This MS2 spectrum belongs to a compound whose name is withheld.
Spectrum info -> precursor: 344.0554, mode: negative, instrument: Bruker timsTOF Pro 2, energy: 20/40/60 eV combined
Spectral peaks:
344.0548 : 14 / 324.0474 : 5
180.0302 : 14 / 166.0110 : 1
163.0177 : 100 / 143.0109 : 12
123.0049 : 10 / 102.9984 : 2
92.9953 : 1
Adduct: [M-H]-
Formula: C15H11F4NO4
Smiles: o1c(CNC(=O)c2ccc(F)cc2C(F)(F)F)ccc1C(=O)OC
